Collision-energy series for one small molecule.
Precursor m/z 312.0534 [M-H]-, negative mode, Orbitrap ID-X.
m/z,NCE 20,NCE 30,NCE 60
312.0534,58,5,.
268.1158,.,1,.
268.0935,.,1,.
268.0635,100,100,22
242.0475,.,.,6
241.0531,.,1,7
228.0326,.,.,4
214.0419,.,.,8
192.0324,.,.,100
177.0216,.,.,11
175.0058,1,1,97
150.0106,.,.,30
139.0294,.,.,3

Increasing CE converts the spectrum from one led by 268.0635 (C15H11ClN3-) to one led by 192.0324 (C9H7ClN3-).
1. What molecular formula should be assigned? C16H12ClN3O2
2. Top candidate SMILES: c1cc(-c2cnn(-c3ccc(C(=O)O)cc3)c2N)ccc1Cl
